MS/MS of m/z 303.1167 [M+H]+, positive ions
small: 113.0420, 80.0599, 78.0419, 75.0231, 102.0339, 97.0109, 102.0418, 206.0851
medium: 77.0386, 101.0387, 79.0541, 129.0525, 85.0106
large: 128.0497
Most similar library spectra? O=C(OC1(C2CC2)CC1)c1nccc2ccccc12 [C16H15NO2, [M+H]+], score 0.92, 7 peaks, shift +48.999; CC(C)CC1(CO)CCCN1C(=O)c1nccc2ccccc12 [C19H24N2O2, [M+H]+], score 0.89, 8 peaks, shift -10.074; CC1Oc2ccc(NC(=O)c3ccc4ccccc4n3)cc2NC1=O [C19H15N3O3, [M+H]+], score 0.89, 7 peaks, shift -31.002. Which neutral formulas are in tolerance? C14H12F2N6 (+0.9 ppm), C10H17F3N2O5 (+1.5 ppm), C16H18N2O2S (+1.7 ppm), C13H16F6O (-3.7 ppm), C14H23O3PS (-3.7 ppm); 49 CHNOPSFCl formulas within 10 ppm. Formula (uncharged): C16H18N2O2S. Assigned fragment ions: 128.0497 C9H6N+; 79.0541 C6H7+; 77.0386 C6H5+. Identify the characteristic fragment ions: 77.0386 = phenyl. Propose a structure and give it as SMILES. O=C(NCC1(O)CCSCC1)c1ccc2ccccc2n1. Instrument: Bruker timsTOF Pro 2. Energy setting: 60 eV. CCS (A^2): 175.0.
